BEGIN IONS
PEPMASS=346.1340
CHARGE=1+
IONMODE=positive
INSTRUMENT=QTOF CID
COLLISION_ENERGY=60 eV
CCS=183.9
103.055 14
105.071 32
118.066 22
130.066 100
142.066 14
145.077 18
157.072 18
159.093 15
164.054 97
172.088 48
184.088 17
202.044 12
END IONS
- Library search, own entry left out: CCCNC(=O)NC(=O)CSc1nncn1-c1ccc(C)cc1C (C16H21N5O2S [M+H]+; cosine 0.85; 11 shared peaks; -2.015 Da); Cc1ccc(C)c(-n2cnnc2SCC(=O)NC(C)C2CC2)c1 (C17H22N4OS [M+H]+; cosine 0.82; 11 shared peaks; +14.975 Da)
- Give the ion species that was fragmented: [M+H]+
- Formula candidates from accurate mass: C16H19N5O2S (+2.3 ppm), C13H18ClF2N7 (-3.8 ppm), C15H21ClF5N (-4.5 ppm), C15H23NO6S (+6.1 ppm), C14H18F3N5S (+9.3 ppm); 67 CHNOPSFCl formulas within 10 ppm
- Formula: C16H19N5O2S
- Key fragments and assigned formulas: 202.044 C10H8N3S+; 172.088 C10H10N3+; 105.071 C8H9+; 103.055 C8H7+
- How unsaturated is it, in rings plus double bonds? 10
- Molecular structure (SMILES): Cc1ccc(-n2cnnc2SCC(=O)NC(=O)NC2CC2)c(C)c1
